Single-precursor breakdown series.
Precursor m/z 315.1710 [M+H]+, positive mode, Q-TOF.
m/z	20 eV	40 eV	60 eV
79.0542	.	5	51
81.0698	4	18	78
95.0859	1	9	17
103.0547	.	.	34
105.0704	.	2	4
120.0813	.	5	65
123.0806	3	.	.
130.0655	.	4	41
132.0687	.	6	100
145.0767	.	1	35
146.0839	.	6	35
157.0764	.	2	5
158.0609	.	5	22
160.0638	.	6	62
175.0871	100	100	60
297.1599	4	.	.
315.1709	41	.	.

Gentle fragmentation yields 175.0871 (C10H11N2O+) as the main ion, while stronger fragmentation makes 132.0687 (C8H8N2+) the main ion.
1. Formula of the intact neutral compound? C18H22N2O3
2. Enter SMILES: C1CC(CC(=O)O)CCC1Nc1cc(-c2ncco2)ccc1C
